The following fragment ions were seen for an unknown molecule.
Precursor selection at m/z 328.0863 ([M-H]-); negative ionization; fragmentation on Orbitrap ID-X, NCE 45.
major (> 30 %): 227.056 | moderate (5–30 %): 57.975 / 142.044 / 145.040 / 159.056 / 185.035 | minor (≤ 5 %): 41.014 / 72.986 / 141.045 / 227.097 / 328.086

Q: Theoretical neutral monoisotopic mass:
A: 329.0946
Q: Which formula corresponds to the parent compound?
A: C15H15N5O2S
Q: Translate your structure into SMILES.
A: CCCc1nnc(NC(=O)Cn2cnc3ccccc3c2=O)s1
